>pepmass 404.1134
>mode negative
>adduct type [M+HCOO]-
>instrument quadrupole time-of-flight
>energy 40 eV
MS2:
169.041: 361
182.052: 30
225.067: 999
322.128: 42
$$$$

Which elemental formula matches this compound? C17H18ClN5O2. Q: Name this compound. 4-chloro-3-{3-hydroxy-3-[(4-methyl-4H-1,2,4-triazol-3-yl)methyl]piperidine-1-carbonyl}benzonitrile. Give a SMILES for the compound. Cn1cnnc1CC1(O)CCCN(C(=O)c2cc(C#N)ccc2Cl)C1.
